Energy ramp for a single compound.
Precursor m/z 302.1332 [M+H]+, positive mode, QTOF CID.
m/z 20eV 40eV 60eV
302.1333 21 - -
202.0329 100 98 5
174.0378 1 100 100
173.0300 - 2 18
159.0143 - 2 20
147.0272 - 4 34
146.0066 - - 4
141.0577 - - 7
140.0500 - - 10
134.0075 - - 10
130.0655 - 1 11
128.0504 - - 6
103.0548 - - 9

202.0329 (C11H8NOS+) is most intense at low collision energy but is overtaken by 174.0378 (C10H8NS+) at high collision energy.
FORMULA	C16H19N3OS
NAME	1-methyl-4-[4-(4-methyl-1,3-thiazol-2-yl)benzoyl]piperazine
SMILES	Cc1csc(-c2ccc(C(=O)N3CCN(C)CC3)cc2)n1
